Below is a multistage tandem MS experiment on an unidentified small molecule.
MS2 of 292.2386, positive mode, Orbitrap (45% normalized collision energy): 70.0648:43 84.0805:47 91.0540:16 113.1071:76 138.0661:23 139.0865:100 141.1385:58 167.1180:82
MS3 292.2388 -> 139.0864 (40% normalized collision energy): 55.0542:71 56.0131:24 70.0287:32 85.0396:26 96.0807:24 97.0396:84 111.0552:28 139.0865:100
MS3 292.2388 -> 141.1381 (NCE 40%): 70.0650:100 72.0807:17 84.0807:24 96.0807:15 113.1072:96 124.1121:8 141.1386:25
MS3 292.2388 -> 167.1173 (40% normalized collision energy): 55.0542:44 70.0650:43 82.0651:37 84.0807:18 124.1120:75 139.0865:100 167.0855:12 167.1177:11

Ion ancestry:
C17H30N3O+ -(C10H19N)-> C7H11N2O+
C17H30N3O+ -(C9H13NO)-> C8H17N2+
C17H30N3O+ -(C8H15N)-> C9H15N2O+
adduct: [M+H]+
formula: C17H29N3O
smiles: O=C(NCC12CCC(CC1)C2)N1CCC(N2CCCC2)C1
